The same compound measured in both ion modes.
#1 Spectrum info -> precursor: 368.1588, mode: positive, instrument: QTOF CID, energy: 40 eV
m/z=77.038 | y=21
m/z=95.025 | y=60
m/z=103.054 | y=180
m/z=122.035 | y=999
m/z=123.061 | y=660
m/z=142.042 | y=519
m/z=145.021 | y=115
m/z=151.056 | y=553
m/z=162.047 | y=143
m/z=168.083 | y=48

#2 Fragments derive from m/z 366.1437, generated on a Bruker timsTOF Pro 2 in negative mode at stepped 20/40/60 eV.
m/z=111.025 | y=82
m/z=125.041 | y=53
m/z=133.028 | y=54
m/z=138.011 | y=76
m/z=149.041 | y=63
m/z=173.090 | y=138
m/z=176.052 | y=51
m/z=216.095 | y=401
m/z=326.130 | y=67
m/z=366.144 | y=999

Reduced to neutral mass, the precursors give 367.1515 from 368.1588 as [M+H]+; 367.1510 from 366.1437 as [M-H]-.
Composition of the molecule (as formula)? C18H20F3N3O2. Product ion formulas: from the [M-H]- precursor, 326.130 C18H17FN3O2-; 216.095 C9H12F2N3O-; 173.090 C8H11F2N2-; 138.011 C5HFN3O-; 111.025 C6H4FO-. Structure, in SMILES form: C1(C)Oc2c(F)cccc2C1NC(=O)c1cnn(CC(C)C)c1C(F)F.
